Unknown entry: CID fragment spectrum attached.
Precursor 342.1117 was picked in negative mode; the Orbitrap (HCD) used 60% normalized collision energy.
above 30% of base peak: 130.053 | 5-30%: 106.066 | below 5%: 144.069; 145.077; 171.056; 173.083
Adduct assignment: [M+Cl]-
Top-ranked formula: C17H17N5O
Tentative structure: Cc1cn(-c2ccc(NC(=O)Nc3ccccc3C)cc2)nn1
Chemical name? DDX3-IN-1
